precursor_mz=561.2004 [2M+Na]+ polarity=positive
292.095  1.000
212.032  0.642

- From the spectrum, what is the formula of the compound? C16H15NO3
- Propose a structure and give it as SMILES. O=C(OC1(C2CC2)CC1)c1coc(-c2ccccc2)n1
- MS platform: Bruker timsTOF Pro 2
- Energy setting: 40 eV
- Collision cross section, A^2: 235.5
